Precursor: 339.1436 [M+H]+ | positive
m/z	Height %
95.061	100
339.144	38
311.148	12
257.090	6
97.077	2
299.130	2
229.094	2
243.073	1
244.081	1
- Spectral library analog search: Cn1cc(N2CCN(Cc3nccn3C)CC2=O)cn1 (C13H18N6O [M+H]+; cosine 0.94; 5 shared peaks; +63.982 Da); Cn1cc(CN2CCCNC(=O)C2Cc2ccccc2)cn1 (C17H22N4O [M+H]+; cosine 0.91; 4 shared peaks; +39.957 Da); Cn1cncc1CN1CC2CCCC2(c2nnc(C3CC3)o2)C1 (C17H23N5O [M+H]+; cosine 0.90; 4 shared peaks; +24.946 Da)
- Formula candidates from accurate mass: C16H17F3N4O (+2.6 ppm), C10H19FN6O6 (+3.9 ppm), C10H22ClF3N4O3 (+9.1 ppm); 56 CHNOPSFCl formulas within 10 ppm
- What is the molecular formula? C16H17F3N4O
- Which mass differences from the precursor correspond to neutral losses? CO (carbon monoxide) to 311.148
- In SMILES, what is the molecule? C(c1nccn1C)N1CCNC(=O)C1c1ccccc1C(F)(F)F
- Which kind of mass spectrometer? Bruker timsTOF Pro 2
- Collision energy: 20 eV
- CCS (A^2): 167.6
